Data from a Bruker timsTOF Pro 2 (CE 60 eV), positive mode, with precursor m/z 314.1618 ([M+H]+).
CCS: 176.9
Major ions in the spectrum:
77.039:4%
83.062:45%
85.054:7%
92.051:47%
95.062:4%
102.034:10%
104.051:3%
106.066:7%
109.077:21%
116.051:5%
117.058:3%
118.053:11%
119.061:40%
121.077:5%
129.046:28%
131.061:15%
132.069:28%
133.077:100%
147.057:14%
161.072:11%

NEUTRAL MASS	313.1539
PRECURSOR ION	C16H20N5O2+
FRAGMENTS	133.077 C8H9N2+, 132.069 C8H8N2+, 119.061 C7H7N2+, 92.051 C6H6N+, 83.062 C4H7N2+
FORMULA	C16H19N5O2
RDBE	10
GROUPS	amide; lactam; secondary amine; benzene ring; pyrazole
SMILES	Cc1cnn(CCNCC(=O)N2CC(=O)Nc3ccccc32)c1
NAME	4-(2-{[2-(4-methyl-1H-pyrazol-1-yl)ethyl]amino}acetyl)-1,2,3,4-tetrahydroquinoxalin-2-one
